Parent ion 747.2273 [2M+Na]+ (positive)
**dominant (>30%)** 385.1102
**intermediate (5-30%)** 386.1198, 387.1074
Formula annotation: C20H18N4OS
Instrument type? Bruker timsTOF Pro 2
Collision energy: 20 eV
Collision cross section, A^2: 275.1
